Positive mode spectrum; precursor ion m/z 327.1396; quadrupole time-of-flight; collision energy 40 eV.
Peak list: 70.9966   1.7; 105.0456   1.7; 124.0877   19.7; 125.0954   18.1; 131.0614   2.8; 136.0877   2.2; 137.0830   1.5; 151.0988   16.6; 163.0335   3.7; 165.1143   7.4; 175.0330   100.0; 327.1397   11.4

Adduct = [M+H]+
Formula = C16H18N6S
Groups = tertiary amine; pyridine; thiazole
Smiles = n1cc(CN2CCn3c(CC)nnc3C2)sc1-c1cccnc1
Name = 3-[5-({3-ethyl-5H,6H,7H,8H-[1,2,4]triazolo[4,3-a]pyrazin-7-yl}methyl)-1,3-thiazol-2-yl]pyridine
